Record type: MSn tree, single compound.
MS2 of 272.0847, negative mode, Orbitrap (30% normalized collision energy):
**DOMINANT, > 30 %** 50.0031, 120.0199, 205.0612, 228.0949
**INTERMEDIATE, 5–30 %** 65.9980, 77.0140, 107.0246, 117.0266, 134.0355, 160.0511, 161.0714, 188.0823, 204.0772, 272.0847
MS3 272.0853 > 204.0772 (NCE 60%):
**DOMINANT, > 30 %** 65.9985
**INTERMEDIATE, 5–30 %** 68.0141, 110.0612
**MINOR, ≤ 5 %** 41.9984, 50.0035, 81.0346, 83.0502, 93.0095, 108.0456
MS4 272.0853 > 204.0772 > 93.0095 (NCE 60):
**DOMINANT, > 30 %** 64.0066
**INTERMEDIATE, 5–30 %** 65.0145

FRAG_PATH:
C11H12F2N3O3- -(CH2F2O)-> C10H10N3O2- -(C6H9NO)-> C4HN2O-
By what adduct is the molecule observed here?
[M-H]-
Formula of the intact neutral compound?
C11H13F2N3O3
Deduced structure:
O=C(O)C1CCCN(C(=O)c2cnn(C(F)F)c2)C1
